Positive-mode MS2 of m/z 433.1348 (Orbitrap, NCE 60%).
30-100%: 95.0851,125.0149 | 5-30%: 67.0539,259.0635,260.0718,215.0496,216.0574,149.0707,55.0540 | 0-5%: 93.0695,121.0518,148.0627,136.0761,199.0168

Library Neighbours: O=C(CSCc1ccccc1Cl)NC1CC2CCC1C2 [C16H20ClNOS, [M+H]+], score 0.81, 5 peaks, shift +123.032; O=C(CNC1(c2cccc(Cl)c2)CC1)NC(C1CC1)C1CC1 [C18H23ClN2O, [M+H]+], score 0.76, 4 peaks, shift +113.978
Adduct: [M+H]+
Neutral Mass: 432.1274
Candidate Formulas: C16H24ClF3N2O6 (+0.1 ppm), C22H25ClN2O3S (+0.2 ppm), C12H21Cl2F3N10 (-1.1 ppm); 123 CHNOPSFCl formulas within 5 ppm
Formula: C22H25ClN2O3S
Fragments: 125.0149 C7H6Cl+, 95.0851 C7H11+, 67.0539 C5H7+
Rdbe: 11
Smiles: CS(=O)(=O)N(Cc1ccccc1Cl)c1ccc(C(=O)NC2CC3CCC2C3)cc1
